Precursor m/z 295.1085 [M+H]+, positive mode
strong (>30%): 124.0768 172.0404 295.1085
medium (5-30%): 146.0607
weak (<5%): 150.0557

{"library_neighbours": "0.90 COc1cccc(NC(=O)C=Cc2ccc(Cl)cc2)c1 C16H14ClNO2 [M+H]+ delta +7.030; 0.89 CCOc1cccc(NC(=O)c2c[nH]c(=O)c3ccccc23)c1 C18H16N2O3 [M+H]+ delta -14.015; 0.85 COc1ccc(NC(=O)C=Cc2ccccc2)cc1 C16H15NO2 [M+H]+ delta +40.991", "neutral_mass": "294.1004", "formula": "C17H14N2O3", "precursor_ion": "C17H15N2O3+", "rdbe": "12", "smiles": "COc1cccc(NC(=O)c2c[nH]c(=O)c3ccccc23)c1", "instrument": "Bruker timsTOF Pro 2", "collision_energy": "20 eV", "ccs": "170.1"}
